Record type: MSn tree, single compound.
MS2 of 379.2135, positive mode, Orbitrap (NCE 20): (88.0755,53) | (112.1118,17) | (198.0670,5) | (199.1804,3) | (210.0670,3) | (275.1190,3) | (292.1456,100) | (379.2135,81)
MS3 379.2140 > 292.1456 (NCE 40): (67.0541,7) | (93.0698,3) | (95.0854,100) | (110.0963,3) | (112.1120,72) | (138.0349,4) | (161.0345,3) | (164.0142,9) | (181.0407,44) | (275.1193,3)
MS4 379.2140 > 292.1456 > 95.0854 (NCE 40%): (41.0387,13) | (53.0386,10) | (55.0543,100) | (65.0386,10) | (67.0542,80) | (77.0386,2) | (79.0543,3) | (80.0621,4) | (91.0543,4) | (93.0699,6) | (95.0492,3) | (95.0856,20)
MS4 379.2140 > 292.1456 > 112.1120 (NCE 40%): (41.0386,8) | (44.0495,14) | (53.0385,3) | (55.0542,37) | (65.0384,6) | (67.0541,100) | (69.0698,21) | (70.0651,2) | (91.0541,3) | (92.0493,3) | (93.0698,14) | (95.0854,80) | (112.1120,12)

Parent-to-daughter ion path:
C19H28FN4O3+ -(C4H9NO)-> C15H19FN3O2+ -(C8H8FN3O2)-> C7H11+
C19H28FN4O3+ -(C4H9NO)-> C15H19FN3O2+ -(C8H5FN2O2)-> C7H14N+
What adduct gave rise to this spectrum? [M+H]+. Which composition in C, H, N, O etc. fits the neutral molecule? C19H27FN4O3. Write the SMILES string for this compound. NC(=O)c1ccc(F)c(NC(=O)NCC2(N3CCOCC3)CCCCC2)c1.
